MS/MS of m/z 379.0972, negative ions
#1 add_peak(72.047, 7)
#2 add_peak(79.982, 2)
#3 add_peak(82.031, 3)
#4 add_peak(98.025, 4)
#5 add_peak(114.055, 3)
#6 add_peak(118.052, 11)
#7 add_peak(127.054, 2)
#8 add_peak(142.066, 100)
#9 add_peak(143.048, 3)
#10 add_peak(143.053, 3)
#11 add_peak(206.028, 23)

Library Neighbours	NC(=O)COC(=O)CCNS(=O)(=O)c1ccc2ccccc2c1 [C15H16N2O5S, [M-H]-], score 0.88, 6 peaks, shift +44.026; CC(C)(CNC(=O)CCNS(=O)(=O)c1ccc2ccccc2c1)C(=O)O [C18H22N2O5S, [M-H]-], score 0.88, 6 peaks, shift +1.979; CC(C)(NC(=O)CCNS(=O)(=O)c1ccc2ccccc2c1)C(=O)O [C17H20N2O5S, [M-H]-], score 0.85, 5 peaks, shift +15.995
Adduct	[M-H]-
Formula	C17H20N2O6S
Smiles	CC(O)(CNC(=O)CCNS(=O)(=O)c1ccc2ccccc2c1)C(=O)O
Instrument	Bruker timsTOF Pro 2
Collision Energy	60 eV
Ccs	182.8
